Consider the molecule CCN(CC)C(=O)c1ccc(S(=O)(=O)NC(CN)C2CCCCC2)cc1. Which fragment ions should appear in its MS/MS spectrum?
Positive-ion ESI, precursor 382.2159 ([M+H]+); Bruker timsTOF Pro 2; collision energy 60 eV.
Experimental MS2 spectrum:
mz 83.086 intensity 17.0
mz 91.055 intensity 9.1
mz 93.070 intensity 8.6
mz 104.026 intensity 15.3
mz 105.071 intensity 9.4
mz 109.102 intensity 9.3
mz 120.045 intensity 21.1
mz 120.082 intensity 8.7
mz 121.029 intensity 19.5
mz 133.089 intensity 12.0
mz 148.113 intensity 46.3
mz 153.001 intensity 8.2
mz 156.013 intensity 8.7
mz 161.085 intensity 12.3
mz 177.115 intensity 17.8
mz 184.008 intensity 100.0
Collision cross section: 202.8
